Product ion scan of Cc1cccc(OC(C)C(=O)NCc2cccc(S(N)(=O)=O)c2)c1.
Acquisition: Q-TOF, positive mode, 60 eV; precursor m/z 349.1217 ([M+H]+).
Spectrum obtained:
high (> 30 %) at m/z 77.039, 79.055, 91.055, 115.055, 154.077, 170.028, 181.065.
mid (5–30 %) at m/z 106.065.
Collision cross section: 188.4
